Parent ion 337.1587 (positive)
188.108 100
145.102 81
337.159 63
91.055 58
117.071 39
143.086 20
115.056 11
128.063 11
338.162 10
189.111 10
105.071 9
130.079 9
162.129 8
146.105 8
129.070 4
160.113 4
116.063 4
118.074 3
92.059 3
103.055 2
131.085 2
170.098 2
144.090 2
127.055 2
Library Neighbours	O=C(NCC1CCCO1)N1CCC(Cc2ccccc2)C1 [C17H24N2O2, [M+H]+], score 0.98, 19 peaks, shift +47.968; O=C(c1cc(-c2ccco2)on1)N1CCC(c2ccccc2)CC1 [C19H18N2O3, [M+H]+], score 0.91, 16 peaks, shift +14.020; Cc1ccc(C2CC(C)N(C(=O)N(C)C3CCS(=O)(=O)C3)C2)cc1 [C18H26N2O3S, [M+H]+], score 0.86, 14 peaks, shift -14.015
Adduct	[M+H]+
Candidate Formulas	C17H24N2O3S (+2.0 ppm), C17H27ClF2S (+7.2 ppm), C11H24ClF3N4O2 (-7.6 ppm); 50 CHNOPSFCl formulas within 10 ppm
Formula	C17H24N2O3S
Fragments	188.108 C12H14NO+, 145.102 C11H13+, 143.086 C11H11+, 128.063 C10H8+, 117.071 C9H9+, 115.056 C9H7+, 105.071 C8H9+, 91.055 C7H7+
Name	3-benzyl-N-[(1,1-dioxo-1lambda6-thiolan-3-yl)methyl]pyrrolidine-1-carboxamide
Smiles	O=C(NCC1CCS(=O)(=O)C1)N1CCC(Cc2ccccc2)C1
Instrument	Bruker timsTOF Pro 2
Collision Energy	20/40/60 eV combined
Ccs	182.0
